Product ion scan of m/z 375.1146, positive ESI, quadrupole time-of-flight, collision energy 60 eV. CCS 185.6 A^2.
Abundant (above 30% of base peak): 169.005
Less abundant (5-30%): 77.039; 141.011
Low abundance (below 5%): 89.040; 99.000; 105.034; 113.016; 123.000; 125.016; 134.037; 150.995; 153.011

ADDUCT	[M+H]+
NEUTRAL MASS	374.1067
FORMULA	C16H23ClN2O4S
FRAGMENTS	169.005 C8H6ClO2+, 141.011 C7H6ClO+, 125.016 C7H6Cl+, 123.000 C7H4Cl+, 113.016 C6H6Cl+, 77.039 C6H5+
SMILES	CCCS(=O)(=O)NC1CCN(Cc2cc(C(=O)O)ccc2Cl)CC1
NAME	4-chloro-3-{[4-(propane-1-sulfonamido)piperidin-1-yl]methyl}benzoic acid
